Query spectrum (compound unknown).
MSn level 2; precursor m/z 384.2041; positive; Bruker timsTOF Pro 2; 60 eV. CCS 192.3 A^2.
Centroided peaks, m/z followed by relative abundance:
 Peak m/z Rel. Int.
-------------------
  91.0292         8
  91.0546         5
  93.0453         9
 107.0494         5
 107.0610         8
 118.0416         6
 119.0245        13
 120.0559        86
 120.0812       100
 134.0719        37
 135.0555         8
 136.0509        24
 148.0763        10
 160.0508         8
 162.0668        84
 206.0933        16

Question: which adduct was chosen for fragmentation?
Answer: [M+H]+
Question: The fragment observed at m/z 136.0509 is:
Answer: C6H6N3O+
Question: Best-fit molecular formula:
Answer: C20H25N5O3
Question: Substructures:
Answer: amide, aniline nitrogen, urea, benzene ring, pyridine, morpholine
Question: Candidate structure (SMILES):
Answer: CNC(=O)c1ccc(CN(C)C(=O)Nc2cccnc2N2CCOCC2)cc1
